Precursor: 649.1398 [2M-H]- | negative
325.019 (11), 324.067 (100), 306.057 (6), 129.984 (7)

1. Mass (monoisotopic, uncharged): 325.0732
2. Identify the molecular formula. C13H15N3O5S
3. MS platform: Bruker timsTOF Pro 2
4. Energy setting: 20/40/60 eV combined
5. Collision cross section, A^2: 224.2
